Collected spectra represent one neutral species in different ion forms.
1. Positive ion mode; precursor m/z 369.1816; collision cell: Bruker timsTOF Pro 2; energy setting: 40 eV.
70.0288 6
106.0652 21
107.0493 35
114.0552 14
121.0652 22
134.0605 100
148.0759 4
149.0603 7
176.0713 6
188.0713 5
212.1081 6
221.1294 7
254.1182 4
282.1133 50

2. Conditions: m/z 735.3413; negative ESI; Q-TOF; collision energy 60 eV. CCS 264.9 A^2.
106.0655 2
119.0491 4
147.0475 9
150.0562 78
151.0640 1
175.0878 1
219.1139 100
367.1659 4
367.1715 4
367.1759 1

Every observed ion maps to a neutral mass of 368.1743 from 369.1816 as [M+H]+, 368.1743 from 735.3413 as [2M-H]-.
Formula	C21H24N2O4
Fragments	from the [2M-H]- precursor, 367.1659 C21H23N2O4-, 219.1139 C12H15N2O2-, 119.0491 C8H7O-
Smiles	Cc1c(NC(=O)CCc2ccccc2O)cccc1C(=O)N1CCOCC1
